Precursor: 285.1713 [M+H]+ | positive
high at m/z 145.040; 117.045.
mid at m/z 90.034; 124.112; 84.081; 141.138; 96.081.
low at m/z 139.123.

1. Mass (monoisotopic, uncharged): 284.1637
2. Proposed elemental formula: C16H20N4O
3. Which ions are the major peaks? 145.040 C8H5N2O+; 141.138 C8H17N2+; 139.123 C8H15N2+; 124.112 C8H14N+; 117.045 C7H5N2+; 96.081 C6H10N+; 84.081 C5H10N+
4. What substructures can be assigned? amide, tertiary amine, pyridine, piperazine, pyrrolidine
5. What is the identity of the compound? 3-methyl-2-{1H-pyrrolo[3,2-b]pyridine-3-carbonyl}-octahydropyrrolo[1,2-a]pyrazine
6. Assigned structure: CC1CN2CCCC2CN1C(=O)c1c[nH]c2cccnc12
7. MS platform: Bruker timsTOF Pro 2
8. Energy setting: 60 eV
9. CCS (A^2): 163.9
